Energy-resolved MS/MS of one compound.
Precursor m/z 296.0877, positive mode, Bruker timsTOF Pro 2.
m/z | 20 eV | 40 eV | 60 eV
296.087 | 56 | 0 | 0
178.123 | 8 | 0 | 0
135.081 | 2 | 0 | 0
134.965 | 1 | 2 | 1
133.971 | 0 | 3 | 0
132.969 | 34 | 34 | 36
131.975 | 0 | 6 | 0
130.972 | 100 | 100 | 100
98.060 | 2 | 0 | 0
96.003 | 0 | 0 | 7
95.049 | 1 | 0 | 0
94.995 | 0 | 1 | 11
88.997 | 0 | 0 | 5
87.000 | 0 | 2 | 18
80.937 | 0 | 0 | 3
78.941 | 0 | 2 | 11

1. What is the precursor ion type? [M+H-H2O]+
2. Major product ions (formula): 130.972 C5H4ClS+; 94.995 C5H3S+
3. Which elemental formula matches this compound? C15H20ClNO2S
4. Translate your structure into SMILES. CN(Cc1ccc(Cl)s1)C(=O)CC1CC(O)C12CCC2
5. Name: N-[(5-chlorothiophen-2-yl)methyl]-2-{3-hydroxyspiro[3.3]heptan-1-yl}-N-methylacetamide
